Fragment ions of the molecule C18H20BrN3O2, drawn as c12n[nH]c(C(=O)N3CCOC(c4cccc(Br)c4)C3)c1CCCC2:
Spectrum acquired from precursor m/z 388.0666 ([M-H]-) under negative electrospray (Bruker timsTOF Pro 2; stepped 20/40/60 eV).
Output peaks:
- +++ (above 30% of base peak): 121.077 [C7H9N2-], 165.067 [C8H9N2O2-], 196.962 [C8H6BrO-], 388.065 [C18H19BrN3O2-]
- ++ (5-30%): 78.919 [Br-], 130.065 [C9H8N-], 190.099 [C10H12N3O-]
CCS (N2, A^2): 200.3
